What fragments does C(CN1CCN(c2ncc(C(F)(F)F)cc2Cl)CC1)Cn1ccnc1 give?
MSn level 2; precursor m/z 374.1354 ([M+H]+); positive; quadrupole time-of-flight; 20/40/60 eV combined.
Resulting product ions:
strong (>30%): 306.0988 [C13H16ClF3N3+]
medium (5-30%): 84.0818 [C5H10N+] 223.0252 [C8H7ClF3N2+] 249.0410 [C10H9ClF3N2+] 278.0676 [C11H12ClF3N3+] 354.1306 [C16H19ClF2N5+] 374.1363 [C16H20ClF3N5+]
weak (<5%): 179.9829 [C6H2ClF3N+] 221.0096 [C8H5ClF3N2+] 247.0252 [C10H7ClF3N2+] 251.0563 [C10H11ClF3N2+] 263.0439
